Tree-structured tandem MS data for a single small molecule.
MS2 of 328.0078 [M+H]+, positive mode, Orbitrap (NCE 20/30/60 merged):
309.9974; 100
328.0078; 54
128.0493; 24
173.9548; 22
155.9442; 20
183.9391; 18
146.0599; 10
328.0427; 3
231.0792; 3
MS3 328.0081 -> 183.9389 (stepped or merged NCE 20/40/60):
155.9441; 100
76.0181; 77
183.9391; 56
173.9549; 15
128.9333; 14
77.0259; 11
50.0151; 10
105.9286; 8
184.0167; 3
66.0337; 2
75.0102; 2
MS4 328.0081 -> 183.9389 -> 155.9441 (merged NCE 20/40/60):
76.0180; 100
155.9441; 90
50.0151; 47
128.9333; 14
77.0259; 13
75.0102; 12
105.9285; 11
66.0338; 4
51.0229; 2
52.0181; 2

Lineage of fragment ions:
C15H11BrN3O+ -(C9H8N2)-> C6H3BrNO+ -(CO)-> C5H3BrN+
1. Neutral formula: C15H10BrN3O
2. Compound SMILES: O=C(Nc1cccc2cccnc12)c1cncc(Br)c1
